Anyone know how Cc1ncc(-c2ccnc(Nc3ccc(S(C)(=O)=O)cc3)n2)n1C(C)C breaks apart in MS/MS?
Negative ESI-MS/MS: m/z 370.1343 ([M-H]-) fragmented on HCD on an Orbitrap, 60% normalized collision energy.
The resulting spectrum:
> 30 %: 249.101
5–30 %: 106.041 195.023 248.093 250.109 252.088 290.140 328.086
≤ 5 %: 326.071
